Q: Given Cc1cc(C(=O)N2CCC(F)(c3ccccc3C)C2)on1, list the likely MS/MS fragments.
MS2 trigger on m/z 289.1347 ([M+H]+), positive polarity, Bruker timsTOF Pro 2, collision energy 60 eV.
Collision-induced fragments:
m/z (Th): 82.0297; 128.0618; 110.0246; 91.0556; 143.0717; 115.0548; 116.0618; 127.0541
RelativeIntensity: 100; 40; 26; 22; 22; 20; 14; 12
Collision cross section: 168.0
